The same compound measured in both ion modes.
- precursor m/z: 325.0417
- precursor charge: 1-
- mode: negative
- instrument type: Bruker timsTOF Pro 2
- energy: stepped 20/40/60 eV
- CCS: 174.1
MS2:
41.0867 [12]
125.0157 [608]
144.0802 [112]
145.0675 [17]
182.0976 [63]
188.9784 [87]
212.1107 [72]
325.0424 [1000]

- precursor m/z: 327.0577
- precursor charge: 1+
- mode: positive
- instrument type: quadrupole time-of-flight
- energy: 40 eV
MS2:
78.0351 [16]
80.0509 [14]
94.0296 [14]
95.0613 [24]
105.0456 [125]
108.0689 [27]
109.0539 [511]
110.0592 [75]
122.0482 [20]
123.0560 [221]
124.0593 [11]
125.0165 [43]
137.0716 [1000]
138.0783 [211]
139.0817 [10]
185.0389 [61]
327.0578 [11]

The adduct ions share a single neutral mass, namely 326.0490 from 325.0417 as [M-H]-; 326.0504 from 327.0577 as [M+H]+.
formula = C14H15ClN2O3S
fragments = from the [M-H]- precursor, 188.9784 C7H6ClO2S-, 125.0157 C7H6Cl-
smiles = COc1cc(CNS(=O)(=O)Cc2ccccc2Cl)ccn1
